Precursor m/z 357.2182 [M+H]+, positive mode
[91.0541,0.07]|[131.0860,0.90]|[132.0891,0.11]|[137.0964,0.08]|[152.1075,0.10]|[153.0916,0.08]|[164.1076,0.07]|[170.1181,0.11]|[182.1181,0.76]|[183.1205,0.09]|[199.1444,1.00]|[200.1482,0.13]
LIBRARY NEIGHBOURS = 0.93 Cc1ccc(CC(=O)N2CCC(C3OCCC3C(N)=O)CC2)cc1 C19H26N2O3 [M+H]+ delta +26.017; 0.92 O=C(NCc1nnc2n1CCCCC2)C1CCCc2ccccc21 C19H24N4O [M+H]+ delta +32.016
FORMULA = C21H28N2O3
FRAGMENTS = 199.1444 C10H19N2O2+; 182.1181 C10H16NO2+; 170.1181 C9H16NO2+; 153.0916 C9H13O2+; 152.1075 C9H14NO+; 137.0964 C9H13O+; 131.0860 C10H11+; 91.0541 C7H7+
DIAGNOSTIC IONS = 91.0541 = benzyl/tropylium
SMILES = NC(=O)C1CCOC1C1CCN(C(=O)Cc2ccc3c(c2)CCC3)CC1
INSTRUMENT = Bruker timsTOF Pro 2
COLLISION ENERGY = 40 eV
CCS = 193.6
